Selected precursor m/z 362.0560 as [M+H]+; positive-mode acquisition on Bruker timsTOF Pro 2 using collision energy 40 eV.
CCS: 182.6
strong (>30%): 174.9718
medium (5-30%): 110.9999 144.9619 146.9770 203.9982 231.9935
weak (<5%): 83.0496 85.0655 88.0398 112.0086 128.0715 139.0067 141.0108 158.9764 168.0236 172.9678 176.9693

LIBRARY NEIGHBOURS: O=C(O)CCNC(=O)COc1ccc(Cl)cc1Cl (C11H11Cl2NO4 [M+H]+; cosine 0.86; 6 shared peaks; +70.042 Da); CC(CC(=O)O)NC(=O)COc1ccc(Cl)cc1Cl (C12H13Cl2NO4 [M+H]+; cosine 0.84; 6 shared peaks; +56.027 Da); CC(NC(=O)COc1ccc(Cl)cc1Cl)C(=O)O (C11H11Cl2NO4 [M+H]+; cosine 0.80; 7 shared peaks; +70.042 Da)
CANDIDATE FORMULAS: C22H7N3O3 (0.0 ppm), C15H17Cl2NO5 (+1.0 ppm), C15H12F4NO3P (-1.0 ppm), C9H17FN3O7PS (-6.0 ppm), C11H12F5N3O3S (-8.9 ppm); 132 CHNOPSFCl formulas within 10 ppm
FORMULA: C15H17Cl2NO5
PRECURSOR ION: C15H18Cl2NO5+
FRAGMENTS: 174.9718 C7H5Cl2O+; 146.9770 C6H5Cl2+; 110.9999 C6H4Cl+
SMILES: O=C(O)CN(C(=O)COc1ccc(Cl)cc1Cl)C1CCOCC1
NAME: 2-[2-(2,4-dichlorophenoxy)-N-(oxan-4-yl)acetamido]acetic acid
